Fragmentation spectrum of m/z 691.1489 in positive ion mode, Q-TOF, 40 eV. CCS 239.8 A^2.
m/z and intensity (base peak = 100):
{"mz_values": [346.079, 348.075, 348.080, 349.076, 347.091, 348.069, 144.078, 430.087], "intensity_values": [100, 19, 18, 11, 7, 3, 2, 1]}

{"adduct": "[2M+H]+", "formula": "C17H16ClN3OS"}
